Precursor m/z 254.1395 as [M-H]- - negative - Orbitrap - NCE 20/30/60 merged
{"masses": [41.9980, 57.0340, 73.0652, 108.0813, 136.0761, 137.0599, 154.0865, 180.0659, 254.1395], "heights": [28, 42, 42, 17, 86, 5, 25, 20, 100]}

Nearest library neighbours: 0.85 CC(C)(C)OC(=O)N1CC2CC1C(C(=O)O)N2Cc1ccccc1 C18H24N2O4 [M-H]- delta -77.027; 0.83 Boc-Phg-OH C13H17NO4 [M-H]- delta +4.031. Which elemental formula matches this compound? C13H21NO4. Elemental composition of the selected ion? C13H20NO4-. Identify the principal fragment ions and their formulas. 136.0761 C8H10NO-; 73.0652 C4H9O-; 57.0340 C3H5O-. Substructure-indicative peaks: 41.9980 = cyanate. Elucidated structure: C=CCC1(C(=O)O)CCCN1C(=O)OC(C)(C)C.
